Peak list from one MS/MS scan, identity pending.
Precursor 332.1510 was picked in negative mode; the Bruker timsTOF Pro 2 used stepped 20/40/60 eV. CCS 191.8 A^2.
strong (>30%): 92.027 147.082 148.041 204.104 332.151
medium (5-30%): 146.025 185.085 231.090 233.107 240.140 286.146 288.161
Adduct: [M-H]-
Neutral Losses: CO2 (carbon dioxide) to 288.161
Formula: C18H23NO5
Smiles: C1CC1COc1ccc(C(=O)N(CC(=O)O)C2CCOCC2)cc1
